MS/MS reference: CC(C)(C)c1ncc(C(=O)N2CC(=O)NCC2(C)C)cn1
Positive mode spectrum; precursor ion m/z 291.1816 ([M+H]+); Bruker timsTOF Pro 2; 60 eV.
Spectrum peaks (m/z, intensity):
81.0451 | 100% (C4H5N2+)
84.0815 | 24% (C5H10N+)
93.0576 | 27% (C6H7N+)
94.0655 | 66% (C6H8N+)
108.0811 | 55%
109.0400 | 29% (C5H5N2O+)
118.0652 | 25% (C8H8N+)
120.0683 | 59% (C7H8N2+)
121.0764 | 71% (C7H9N2+)
135.0920 | 33% (C8H11N2+)
136.0991 | 23% (C8H12N2+)
149.0712 | 80% (C8H9N2O+)
162.0664 | 39% (C8H8N3O+)
163.0872 | 25% (C9H11N2O+)
177.0896 | 27%
192.1136 | 27% (C10H14N3O+)
CCS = 175.7
